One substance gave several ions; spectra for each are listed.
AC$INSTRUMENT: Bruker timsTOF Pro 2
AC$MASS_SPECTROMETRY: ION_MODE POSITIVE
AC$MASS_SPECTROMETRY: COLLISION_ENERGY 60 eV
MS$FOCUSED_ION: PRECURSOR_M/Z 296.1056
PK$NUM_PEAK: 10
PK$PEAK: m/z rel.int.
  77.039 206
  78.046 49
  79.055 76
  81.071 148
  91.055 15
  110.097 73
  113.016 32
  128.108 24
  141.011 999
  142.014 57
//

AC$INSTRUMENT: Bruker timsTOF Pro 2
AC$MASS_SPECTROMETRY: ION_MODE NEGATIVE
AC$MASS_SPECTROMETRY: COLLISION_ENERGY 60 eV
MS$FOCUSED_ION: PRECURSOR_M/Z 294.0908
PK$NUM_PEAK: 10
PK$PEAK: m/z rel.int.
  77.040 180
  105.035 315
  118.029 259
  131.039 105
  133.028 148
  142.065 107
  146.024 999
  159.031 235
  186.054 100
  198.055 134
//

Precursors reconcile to 295.0983 from 296.1056 as [M+H]+, 295.0981 from 294.0908 as [M-H]-.
Molecular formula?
C15H18ClNO3
Main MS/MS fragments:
from the [M+H]+ precursor, 141.011 C7H6ClO+, 110.097 C7H12N+, 81.071 C6H9+, 79.055 C6H7+, 77.039 C6H5+
Deduced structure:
O=C(Cc1ccc(O)cc1Cl)N1CC2CCC(O)C2C1
